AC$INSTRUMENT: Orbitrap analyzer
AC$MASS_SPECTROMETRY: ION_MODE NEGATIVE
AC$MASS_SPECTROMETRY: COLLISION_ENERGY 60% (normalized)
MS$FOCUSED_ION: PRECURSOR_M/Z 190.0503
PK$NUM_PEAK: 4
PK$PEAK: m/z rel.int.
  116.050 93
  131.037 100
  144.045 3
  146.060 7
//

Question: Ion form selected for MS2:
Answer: [M-H]-
Question: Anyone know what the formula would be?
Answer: C10H9NO3
Question: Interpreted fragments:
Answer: 146.060 C9H8NO-, 131.037 C8H5NO-, 116.050 C8H6N-
Question: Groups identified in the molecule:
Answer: carboxylic acid, lactam, benzene ring
Question: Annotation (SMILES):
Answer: O=C(O)CN1C(=O)Cc2ccccc21
